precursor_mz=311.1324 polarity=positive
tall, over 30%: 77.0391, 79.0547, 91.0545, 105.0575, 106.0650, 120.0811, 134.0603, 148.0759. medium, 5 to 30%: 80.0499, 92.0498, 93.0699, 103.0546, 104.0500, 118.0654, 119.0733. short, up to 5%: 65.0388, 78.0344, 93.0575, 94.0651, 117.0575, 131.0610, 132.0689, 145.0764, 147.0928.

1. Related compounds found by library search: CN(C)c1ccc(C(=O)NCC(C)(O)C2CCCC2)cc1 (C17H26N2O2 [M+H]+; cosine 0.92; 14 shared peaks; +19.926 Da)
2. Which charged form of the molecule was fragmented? [M+H]+
3. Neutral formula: C14H16F2N4O2
4. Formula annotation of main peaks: 148.0759 C9H10NO+, 134.0603 C8H8NO+, 120.0811 C8H10N+, 106.0650 C7H8N+, 104.0500 C7H6N+, 91.0545 C7H7+, 79.0547 C6H7+, 77.0391 C6H5+
5. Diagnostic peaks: 77.0391 = phenyl
6. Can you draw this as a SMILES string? CC(NC(=O)c1ccc(N(C)C)cc1)c1noc(C(F)F)n1
7. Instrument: Bruker timsTOF Pro 2
8. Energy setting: 60 eV
9. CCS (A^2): 171.5
